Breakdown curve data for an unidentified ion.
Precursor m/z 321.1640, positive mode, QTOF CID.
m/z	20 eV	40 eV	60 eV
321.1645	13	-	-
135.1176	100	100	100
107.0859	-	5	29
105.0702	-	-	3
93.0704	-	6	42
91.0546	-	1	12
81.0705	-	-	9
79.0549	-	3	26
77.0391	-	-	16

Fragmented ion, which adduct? [M+H]+. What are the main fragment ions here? 135.1176 C10H15+; 107.0859 C8H11+; 93.0704 C7H9+; 79.0549 C6H7+. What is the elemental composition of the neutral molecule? C17H24N2O2S. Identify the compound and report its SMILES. Cc1cc(NC(=O)C(C)SC23CC4CC(CC(C4)C2)C3)no1.
